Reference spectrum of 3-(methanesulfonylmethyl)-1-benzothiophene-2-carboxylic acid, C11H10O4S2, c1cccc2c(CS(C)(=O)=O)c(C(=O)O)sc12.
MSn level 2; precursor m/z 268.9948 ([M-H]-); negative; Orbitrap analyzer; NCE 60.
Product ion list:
S [30-100%]: 63.962 [O2S-] 78.986 [CH3O2S-] 133.012 [C8H5S-] 159.027 [C10H7S-] 161.043 | M [5-30%]: 115.055 146.019 [C9H6S-] | W [0-5%]: 56.980 58.996 135.027 [C8H7S-] 157.012 [C10H5S-]
